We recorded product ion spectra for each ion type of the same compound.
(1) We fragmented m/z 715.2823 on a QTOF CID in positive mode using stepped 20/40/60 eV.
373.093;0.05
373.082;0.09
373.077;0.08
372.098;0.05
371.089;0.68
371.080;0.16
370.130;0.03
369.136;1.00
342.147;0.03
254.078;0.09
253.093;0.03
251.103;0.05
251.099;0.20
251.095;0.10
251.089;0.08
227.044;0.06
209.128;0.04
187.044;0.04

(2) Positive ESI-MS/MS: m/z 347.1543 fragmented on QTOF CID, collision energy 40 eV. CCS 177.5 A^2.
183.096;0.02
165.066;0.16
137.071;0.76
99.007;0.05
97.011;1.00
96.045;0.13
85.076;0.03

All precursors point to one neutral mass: 346.1465 from 715.2823 as [2M+Na]+, 346.1470 from 347.1543 as [M+H]+.
FORMULA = C17H22N4O2S
FRAGMENTS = from the [M+H]+ precursor, 165.066 C8H9N2O2+; 137.071 C7H9N2O+; 97.011 C5H5S+; 96.045 C5H6NO+; 85.076 C4H9N2+
SMILES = Cc1nc(C)c(CC(=O)N2CCN(Cc3cccs3)CC2)c(=O)[nH]1
